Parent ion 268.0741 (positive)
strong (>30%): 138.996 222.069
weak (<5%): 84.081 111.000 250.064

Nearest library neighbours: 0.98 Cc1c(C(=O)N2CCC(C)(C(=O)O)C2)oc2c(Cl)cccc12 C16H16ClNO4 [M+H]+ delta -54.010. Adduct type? [M+H]+. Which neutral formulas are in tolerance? C9H15FNO5P (-1.4 ppm), C13H14ClNO3 (+2.3 ppm), C11H16ClF2NS (+3.1 ppm); 28 CHNOPSFCl formulas within 10 ppm. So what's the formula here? C13H14ClNO3. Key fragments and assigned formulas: 222.069 C12H13ClNO+, 138.996 C7H4ClO+, 84.081 C5H10N+. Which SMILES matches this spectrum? c1ccc(Cl)c(C(=O)NC2(C(=O)O)CCCC2)c1. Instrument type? Bruker timsTOF Pro 2. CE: 20 eV. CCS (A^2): 151.7.
